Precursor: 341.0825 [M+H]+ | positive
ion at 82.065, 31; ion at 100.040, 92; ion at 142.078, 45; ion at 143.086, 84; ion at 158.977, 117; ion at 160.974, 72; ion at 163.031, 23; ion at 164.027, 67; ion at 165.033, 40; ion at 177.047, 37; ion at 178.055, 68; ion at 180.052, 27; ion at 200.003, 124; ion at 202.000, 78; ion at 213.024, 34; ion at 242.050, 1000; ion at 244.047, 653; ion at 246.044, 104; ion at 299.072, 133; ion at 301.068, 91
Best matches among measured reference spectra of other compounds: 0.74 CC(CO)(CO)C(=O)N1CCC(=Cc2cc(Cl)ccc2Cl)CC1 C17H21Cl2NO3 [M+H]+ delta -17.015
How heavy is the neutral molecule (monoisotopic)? 340.0745
Neutral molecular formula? C16H18Cl2N2O2
Which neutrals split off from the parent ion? C2H2O (ketene) to 299.072
Give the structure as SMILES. CC(=O)NCC(=O)N1CCC(=Cc2cc(Cl)ccc2Cl)CC1
Which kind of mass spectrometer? Bruker timsTOF Pro 2
Which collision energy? 20/40/60 eV combined
CCS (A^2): 183.0
